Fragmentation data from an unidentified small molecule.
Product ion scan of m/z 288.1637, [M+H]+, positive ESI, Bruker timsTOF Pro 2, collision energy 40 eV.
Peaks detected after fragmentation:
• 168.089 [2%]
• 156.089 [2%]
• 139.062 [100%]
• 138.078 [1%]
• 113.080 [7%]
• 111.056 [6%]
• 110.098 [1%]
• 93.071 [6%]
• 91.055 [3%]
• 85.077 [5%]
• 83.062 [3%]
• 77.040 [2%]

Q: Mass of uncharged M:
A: 287.1558
Q: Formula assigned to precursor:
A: C12H20F2N5O+
Q: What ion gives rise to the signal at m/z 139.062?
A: C5H7N4O+
Q: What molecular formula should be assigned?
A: C12H19F2N5O
Q: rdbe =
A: 5
Q: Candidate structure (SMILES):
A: Cc1c(NC(=O)NCC2CCCCC2(F)F)nnn1C
Q: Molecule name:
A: 1-[(2,2-difluorocyclohexyl)methyl]-3-(1,5-dimethyl-1H-1,2,3-triazol-4-yl)urea
